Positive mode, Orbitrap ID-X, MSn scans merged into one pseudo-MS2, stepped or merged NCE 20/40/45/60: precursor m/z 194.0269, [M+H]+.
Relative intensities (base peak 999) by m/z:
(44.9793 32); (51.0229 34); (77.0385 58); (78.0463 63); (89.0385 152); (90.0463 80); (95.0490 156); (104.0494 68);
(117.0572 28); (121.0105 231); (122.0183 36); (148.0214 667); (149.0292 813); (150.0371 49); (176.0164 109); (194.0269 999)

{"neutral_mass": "193.0197", "candidate_formulas": "C9H7NO2S (-0.7 ppm), C7HF2N5 (-2.0 ppm), C4H8ClN5S (+3.8 ppm); 4 CHNOPSFCl formulas within 5 ppm", "formula": "C9H7NO2S", "fragments": "176.0164 C9H6NOS+; 149.0292 C8H7NS+; 148.0214 C8H6NS+", "diagnostic_ions": "77.0385 = phenyl", "smiles": "O=C(O)Cc1ccc2ncsc2c1"}
